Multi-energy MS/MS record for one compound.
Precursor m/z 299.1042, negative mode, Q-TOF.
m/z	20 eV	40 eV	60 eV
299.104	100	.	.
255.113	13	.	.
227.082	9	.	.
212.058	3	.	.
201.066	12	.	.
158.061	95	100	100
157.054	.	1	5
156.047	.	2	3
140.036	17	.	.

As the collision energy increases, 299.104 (C16H15N2O4-) gives way to 158.061 (C10H8NO-) as the dominant ion.
What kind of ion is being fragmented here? [M-H]-. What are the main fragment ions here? 255.113 C15H15N2O2-, 201.066 C11H9N2O2-, 158.061 C10H8NO-, 140.036 C6H6NO3-. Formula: C16H16N2O4. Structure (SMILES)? Cc1c(C(=O)NC2CC(C(=O)O)C2)[nH]c(=O)c2ccccc12. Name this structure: (1r,3r)-3-(4-methyl-1-oxo-1,2-dihydroisoquinoline-3-amido)cyclobutane-1-carboxylic acid.
